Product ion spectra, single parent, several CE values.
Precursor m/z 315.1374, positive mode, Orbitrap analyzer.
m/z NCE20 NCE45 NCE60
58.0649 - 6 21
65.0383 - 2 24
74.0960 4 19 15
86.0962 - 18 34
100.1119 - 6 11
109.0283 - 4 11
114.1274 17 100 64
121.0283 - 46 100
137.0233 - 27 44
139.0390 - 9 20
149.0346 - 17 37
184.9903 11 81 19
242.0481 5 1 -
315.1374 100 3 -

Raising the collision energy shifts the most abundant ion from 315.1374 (C14H23N2O4S+) to 121.0283 (C7H5O2+).
Question: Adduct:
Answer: [M+H]+
Question: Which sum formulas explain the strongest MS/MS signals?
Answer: 184.9903 C7H5O4S+; 121.0283 C7H5O2+; 114.1274 C7H16N+; 109.0283 C6H5O2+; 100.1119 C6H14N+; 86.0962 C5H12N+; 74.0960 C4H12N+; 65.0383 C5H5+
Question: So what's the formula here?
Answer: C14H22N2O4S
Question: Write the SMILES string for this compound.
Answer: CCN(CC)C(C)CNS(=O)(=O)c1ccc2c(c1)OCO2
Question: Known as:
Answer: N-[2-(diethylamino)propyl]-1,3-benzodioxole-5-sulfonamide
